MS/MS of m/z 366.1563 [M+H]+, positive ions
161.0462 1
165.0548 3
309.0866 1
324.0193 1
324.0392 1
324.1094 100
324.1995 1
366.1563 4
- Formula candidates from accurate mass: C11H21ClFN9O2 (-0.1 ppm), C19H19N5O3 (+0.6 ppm), C14H28ClF3NO2P (-2.2 ppm), C16H20FN5O4 (-2.5 ppm), C17H24N3O4P (-3.9 ppm); 35 CHNOPSFCl formulas within 5 ppm
- Formula: C19H19N5O3
- Precursor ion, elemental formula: C19H20N5O3+
- Top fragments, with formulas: 324.1094 C16H14N5O3+
- Which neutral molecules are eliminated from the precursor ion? C3H6 (propene) to 324.1094
- Double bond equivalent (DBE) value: 13
- What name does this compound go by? 6-[5-(3,5-DIMETHOXYPHENYL)-1,2,4-OXADIAZOL-3-YL]-1-(PROPAN-2-YL)-1H-1,2,3-BENZOTRIAZOLE
- Output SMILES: c1(OC)cc(OC)cc(-c2nc(-c3ccc4nnn(C(C)C)c4c3)no2)c1
- Instrument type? Orbitrap ID-X
- Collision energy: 30% (normalized)
